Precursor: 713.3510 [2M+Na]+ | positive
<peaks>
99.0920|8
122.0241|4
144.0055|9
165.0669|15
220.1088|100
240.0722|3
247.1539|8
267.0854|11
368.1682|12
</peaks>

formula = C17H23N5O3
fragments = 220.1088 C11H14N3O2+, 144.0055 C6H3NNaO2+, 122.0241 C6H4NO2+, 99.0920 C5H11N2+
smiles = CC(C)(C)c1nc(CN2CCN(C(=O)c3cccnc3O)CC2)no1
instrument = Bruker timsTOF Pro 2
collision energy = 60 eV
ccs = 262.9
